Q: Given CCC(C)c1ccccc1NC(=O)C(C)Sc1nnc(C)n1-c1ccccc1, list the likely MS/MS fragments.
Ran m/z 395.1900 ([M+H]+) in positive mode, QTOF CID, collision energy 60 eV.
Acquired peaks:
83.060 0.342
118.066 0.417 C8H8N+
120.081 0.494 C8H10N+
132.081 0.862 C9H10N+
147.104 0.321 C10H13N+
160.087 0.559 C9H10N3+
192.059 0.786 C9H10N3S+
218.075 1.000 C11H12N3S+
